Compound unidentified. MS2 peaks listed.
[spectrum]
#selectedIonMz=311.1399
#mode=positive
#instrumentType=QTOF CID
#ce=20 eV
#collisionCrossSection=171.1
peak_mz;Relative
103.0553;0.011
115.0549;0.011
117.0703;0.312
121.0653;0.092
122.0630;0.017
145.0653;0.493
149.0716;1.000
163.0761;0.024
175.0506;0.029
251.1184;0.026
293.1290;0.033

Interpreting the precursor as [M+H]+ gives M = 311.1399 - 1.0073, i.e. 310.1326 Da.
39 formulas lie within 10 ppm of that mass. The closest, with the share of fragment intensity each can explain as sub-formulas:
C15H19FN2O4 -0.8 ppm, 96%
C18H18N2O3 +2.8 ppm, 99%
C13H19ClN6O +5.6 ppm, 99%
C12H19N6O2P +6.2 ppm, 99%
C11H15FN8O2 +7.8 ppm, 99%
Rather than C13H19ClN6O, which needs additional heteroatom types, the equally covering C18H18N2O3 is selected (+2.8 ppm, RDBE 11).
Consistent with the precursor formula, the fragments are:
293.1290 C18H17N2O2+, loss of water (H2O)
149.0716 C8H9N2O+, loss of C10H10O2
121.0653 C8H9O+, loss of C10H10N2O2
117.0703 C9H9+, loss of C9H10N2O3
Substructure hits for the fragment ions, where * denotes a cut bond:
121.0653 *C(O)Cc1ccccc1
117.0703 *CC(*)Cc1ccccc1
Result: 4-[5-(2-hydroxy-3-phenylpropyl)-1,2,4-oxadiazol-3-yl]-2-methylphenol | C18H18N2O3 | Cc1cc(-c2noc(CC(O)Cc3ccccc3)n2)ccc1O
